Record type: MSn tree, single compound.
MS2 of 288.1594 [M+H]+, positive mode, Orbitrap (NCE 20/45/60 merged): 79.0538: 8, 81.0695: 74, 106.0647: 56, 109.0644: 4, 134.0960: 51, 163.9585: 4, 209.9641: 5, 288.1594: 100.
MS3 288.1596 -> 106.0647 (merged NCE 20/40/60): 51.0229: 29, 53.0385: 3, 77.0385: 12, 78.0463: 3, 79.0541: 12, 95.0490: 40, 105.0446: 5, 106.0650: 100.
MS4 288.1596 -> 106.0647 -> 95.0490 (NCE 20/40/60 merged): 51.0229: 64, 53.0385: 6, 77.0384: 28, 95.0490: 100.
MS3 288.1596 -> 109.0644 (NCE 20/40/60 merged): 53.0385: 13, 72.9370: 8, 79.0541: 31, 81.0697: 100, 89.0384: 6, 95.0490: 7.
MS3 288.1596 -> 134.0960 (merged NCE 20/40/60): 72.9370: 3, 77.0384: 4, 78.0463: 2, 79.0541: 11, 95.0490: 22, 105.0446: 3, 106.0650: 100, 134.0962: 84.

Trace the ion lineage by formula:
C17H22NO3+ -(C10H14O3)-> C7H8N+
C17H22NO3+ -(C10H13NO2)-> C7H9O+
C17H22NO3+ -(C8H10O3)-> C9H12N+
Question: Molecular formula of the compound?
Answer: C17H21NO3
Question: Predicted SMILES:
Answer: O=C(O)C1CCC(C(=O)N2CCCc3ccccc32)CC1
